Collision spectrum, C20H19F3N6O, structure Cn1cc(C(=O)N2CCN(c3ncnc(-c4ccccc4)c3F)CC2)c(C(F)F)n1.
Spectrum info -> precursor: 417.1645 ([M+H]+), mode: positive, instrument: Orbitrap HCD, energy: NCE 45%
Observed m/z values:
strong (>30%): 159.0365 [C6H5F2N2O+] 228.0945 [C10H12F2N3O+]
medium (5-30%): 70.0650 [C4H8N+] 141.0459 [C6H6FN2O+] 216.0935 [C12H11FN3+] 417.1647 [C20H20F3N6O+]
weak (<5%): 242.1090 [C14H13FN3+] 250.0975 [C15H12N3O+]
